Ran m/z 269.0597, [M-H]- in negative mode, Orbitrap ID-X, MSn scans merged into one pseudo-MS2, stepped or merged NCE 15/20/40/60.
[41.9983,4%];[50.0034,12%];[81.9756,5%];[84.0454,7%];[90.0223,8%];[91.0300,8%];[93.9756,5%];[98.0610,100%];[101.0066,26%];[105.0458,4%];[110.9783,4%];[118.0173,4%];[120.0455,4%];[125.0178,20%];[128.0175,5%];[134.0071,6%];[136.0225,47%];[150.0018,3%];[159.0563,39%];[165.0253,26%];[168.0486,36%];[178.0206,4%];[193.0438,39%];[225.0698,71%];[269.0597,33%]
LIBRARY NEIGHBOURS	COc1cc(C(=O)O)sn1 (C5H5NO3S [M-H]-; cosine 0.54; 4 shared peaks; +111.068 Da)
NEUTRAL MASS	270.0674
CANDIDATE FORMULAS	C9H16FO6P (+0.5 ppm), C11H14N2O4S (-1.7 ppm), C12H15O5P (+4.7 ppm); 19 CHNOPSFCl formulas within 5 ppm
FORMULA	C11H14N2O4S
FRAGMENTS	225.0698 C10H13N2O2S-, 193.0438 C9H9N2OS-, 98.0610 C5H8NO-
SMILES	COc1nscc1CN(C)C(=O)C1(C(=O)O)CC1
